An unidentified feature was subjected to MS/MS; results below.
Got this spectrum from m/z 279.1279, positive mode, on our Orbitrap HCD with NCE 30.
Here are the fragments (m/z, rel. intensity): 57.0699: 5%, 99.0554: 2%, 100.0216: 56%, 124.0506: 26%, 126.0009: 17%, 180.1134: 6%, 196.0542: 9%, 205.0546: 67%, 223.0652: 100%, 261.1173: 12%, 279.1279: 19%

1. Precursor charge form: [M+H]+
2. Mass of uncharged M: 278.1201
3. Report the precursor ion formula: C13H19N4OS+
4. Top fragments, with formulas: 223.0652 C9H11N4OS+; 205.0546 C9H9N4S+; 100.0216 C4H6NS+
5. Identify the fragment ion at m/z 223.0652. C9H11N4OS+
6. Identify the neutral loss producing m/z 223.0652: C4H8
7. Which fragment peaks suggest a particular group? 57.0699 = butyl cation
8. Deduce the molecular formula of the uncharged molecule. C13H18N4OS
9. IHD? 7
10. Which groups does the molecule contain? amide; pyrazole; thiazole
11. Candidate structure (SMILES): CCC(C)n1nc(NC(=O)c2scnc2C)cc1C
